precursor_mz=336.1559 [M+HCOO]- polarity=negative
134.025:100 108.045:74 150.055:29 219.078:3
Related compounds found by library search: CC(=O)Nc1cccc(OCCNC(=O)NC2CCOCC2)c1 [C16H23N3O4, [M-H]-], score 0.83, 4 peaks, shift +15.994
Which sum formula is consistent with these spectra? C15H21N3O3
Which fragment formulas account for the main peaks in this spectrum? 219.078 C11H11N2O3-; 150.055 C8H8NO2-; 134.025 C7H4NO2-; 108.045 C6H6NO-
Write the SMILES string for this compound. CC(=O)Nc1cccc(OCCNC(=O)N2CCCC2)c1
Substance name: N-[2-(3-acetamidophenoxy)ethyl]pyrrolidine-1-carboxamide
Instrument: Bruker timsTOF Pro 2
Which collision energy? 60 eV
CCS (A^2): 179.6
